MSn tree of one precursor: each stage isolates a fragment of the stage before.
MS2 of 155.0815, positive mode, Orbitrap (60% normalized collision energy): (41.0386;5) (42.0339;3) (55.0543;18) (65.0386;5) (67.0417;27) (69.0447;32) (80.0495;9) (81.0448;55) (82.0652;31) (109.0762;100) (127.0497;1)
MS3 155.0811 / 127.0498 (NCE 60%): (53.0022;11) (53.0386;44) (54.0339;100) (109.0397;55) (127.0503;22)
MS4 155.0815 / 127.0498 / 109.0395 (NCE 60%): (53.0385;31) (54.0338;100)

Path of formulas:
C7H11N2O2+, minus C2H4 gives C5H7N2O2+, minus H2O gives C5H5N2O+
State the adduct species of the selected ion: [M+H]+
Assigned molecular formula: C7H10N2O2
Identify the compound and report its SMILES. CC(C)(C(=O)O)c1cnc[nH]1
Name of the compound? 2-(1H-imidazol-4-yl)-2-methylpropanoic acid
